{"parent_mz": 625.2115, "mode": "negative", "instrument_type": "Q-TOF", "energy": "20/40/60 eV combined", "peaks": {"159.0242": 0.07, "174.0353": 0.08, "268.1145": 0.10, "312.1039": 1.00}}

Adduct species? [2M-H]-. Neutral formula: C13H19N3O4S. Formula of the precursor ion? C26H37N6O8S2-. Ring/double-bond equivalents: 6. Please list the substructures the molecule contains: carboxylic acid; sulfonamide; piperidine; pyrazole. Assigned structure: Cc1cnn(C)c1S(=O)(=O)N1CCC2(CC1)CC2C(=O)O. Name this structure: 6-[(1,4-dimethyl-1H-pyrazol-5-yl)sulfonyl]-6-azaspiro[2.5]octane-1-carboxylic acid.
